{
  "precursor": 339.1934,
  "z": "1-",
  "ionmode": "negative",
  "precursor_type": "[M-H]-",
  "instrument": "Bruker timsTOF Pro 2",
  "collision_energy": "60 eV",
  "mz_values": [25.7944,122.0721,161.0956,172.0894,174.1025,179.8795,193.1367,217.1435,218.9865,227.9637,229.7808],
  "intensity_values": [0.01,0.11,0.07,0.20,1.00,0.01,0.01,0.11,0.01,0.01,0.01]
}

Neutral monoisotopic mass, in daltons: 340.2012. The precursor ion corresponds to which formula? C18H23N6O-. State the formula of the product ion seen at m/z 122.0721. C6H8N3-. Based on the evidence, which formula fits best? C18H24N6O. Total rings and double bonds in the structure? 10. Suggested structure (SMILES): N1(C(=O)c2n[nH]c(C)c2C)CC(c2nc(C3CC3)n[nH]2)C(C2CC2)C1.
